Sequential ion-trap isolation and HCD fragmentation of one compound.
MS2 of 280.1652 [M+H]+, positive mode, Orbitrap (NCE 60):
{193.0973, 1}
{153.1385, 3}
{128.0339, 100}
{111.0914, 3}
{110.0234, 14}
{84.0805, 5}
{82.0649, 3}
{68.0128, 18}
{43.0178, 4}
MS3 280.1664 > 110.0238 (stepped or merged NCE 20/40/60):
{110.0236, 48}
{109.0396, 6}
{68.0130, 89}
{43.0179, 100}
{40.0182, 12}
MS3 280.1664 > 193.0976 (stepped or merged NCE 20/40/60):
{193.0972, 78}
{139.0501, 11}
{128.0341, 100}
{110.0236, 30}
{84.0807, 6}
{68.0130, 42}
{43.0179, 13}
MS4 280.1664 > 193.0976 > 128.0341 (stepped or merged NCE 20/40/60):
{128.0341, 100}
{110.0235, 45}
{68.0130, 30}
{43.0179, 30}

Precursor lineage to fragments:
C14H22N3O3+ -(C9H18N2O)-> C5H4NO2+
C14H22N3O3+ -(C4H9NO)-> C10H13N2O2+
FORMULA: C14H21N3O3
SMILES: CCCNC(=O)C1CCCN(C(=O)c2ncoc2C)C1
